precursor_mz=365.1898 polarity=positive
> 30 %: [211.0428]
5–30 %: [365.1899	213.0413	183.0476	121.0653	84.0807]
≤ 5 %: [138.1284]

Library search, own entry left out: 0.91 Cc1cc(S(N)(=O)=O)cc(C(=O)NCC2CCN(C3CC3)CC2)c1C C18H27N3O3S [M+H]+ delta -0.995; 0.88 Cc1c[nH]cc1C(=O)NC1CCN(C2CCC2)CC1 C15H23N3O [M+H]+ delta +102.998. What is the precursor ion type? [M+H]+. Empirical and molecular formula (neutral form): C19H28N2O3S. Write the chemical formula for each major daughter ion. 211.0428 C10H11O3S+; 183.0476 C9H11O2S+; 121.0653 C8H9O+. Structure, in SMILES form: Cc1cc(S(C)(=O)=O)cc(C(=O)N2CCCCC2C2CCNC2)c1C. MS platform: Bruker timsTOF Pro 2. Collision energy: 40 eV. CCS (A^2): 194.2.
